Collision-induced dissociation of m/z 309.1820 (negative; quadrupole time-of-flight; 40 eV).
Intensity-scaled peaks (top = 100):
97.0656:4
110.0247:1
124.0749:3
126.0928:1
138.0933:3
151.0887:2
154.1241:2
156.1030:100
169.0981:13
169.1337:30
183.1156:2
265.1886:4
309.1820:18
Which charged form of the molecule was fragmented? [M-H]-
Formula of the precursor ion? C16H25N2O4-
Which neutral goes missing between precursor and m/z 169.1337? C7H8O3
Elemental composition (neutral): C16H26N2O4
Assigned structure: O=C(O)CCC1CCN(C(=O)CN2CCCCCC2=O)CC1
